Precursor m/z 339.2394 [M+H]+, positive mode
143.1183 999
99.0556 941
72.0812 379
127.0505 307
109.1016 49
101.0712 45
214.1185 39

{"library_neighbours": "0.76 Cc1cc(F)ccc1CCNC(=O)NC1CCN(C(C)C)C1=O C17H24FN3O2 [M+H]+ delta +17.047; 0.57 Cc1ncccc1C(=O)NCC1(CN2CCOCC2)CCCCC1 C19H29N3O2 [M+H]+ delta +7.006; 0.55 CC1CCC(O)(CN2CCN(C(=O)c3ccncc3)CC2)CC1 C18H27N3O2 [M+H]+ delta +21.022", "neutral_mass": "338.2318", "formula": "C17H30N4O3", "smiles": "CC(C)NC(=O)CN(C)CC(=O)NC(=O)NCCC1=CCCCC1", "instrument": "Bruker timsTOF Pro 2", "collision_energy": "40 eV", "ccs": "192.7"}
